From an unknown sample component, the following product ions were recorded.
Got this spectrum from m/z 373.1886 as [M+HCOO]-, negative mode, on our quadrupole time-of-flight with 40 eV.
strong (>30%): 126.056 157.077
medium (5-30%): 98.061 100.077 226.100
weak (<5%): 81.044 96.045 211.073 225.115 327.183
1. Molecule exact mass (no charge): 328.1899
2. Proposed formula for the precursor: C19H25N4O4-
3. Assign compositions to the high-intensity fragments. 226.100 C13H12N3O-, 157.077 C10H9N2-, 126.056 C6H8NO2-, 100.077 C5H10NO-, 98.061 C5H8NO-
4. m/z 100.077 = C5H10NO-
5. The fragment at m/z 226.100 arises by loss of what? C6H13NO3
6. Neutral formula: C18H24N4O2
7. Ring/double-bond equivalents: 9
8. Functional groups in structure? alcohol, urea, benzene ring, imidazole
9. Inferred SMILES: Cc1nccn1-c1ccc(C(C)NC(=O)NCC(O)C2CC2)cc1
